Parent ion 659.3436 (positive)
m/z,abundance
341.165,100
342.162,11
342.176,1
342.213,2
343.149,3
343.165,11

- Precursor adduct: [2M+Na]+
- Composition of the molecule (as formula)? C18H26N2OS
- Which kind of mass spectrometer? Bruker timsTOF Pro 2
- CE: 20 eV
- Collision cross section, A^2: 246.7
